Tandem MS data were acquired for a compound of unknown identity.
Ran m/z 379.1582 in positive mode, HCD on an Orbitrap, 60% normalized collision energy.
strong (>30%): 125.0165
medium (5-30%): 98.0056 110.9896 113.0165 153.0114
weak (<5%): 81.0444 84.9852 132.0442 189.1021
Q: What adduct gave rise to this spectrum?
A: [M+H]+
Q: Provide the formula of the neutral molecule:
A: C21H22N4OS
Q: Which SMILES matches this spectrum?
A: N#Cc1c2c(c3c(c1NC(=O)CSc1ncccn1)CCCC3)CCCC2
